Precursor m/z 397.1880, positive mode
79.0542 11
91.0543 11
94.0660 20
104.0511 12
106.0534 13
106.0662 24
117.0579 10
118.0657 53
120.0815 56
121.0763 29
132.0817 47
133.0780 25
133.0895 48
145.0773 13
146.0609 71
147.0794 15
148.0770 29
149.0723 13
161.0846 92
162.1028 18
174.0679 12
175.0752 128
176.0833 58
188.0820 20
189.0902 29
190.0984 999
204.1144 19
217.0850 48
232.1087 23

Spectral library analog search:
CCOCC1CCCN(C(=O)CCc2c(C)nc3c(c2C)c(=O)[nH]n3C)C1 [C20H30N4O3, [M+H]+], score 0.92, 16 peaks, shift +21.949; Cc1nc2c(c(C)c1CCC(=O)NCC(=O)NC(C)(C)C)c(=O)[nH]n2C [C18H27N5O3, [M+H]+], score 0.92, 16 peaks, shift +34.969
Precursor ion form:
[M+H]+
Candidate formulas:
C22H20N8 (-0.9 ppm), C12H26FN8O4P (+2.2 ppm), C21H24N4O4 (+2.4 ppm), C20H27F2N2O2P (+7.3 ppm); 98 CHNOPSFCl formulas within 10 ppm
Formula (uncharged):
C21H24N4O4
Assign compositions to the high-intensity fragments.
190.0984 C10H12N3O+, 175.0752 C11H11O2+, 146.0609 C9H8NO+
Deduced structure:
Cc1nc2c(c(C)c1CCC(=O)Nc1cccc(CCC(=O)O)c1)c(=O)[nH]n2C
Name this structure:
3-[3-(3-{1,4,6-trimethyl-3-oxo-1H,2H,3H-pyrazolo[3,4-b]pyridin-5-yl}propanamido)phenyl]propanoic acid
Which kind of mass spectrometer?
Bruker timsTOF Pro 2
Collision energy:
60 eV
CCS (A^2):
182.6
